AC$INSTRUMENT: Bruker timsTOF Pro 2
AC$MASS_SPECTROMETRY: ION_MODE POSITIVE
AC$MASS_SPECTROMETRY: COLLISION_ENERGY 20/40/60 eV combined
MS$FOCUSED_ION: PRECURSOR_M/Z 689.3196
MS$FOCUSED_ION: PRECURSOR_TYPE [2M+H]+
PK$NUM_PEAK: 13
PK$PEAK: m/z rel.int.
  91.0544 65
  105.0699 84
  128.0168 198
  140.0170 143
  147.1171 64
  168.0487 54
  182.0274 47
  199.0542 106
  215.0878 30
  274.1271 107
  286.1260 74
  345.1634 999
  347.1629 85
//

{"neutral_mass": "344.1558", "formula": "C19H24N2O2S", "smiles": "CC(=O)NCc1ccc(C(=O)NC(C)C(C)(C)c2ccccc2)s1"}
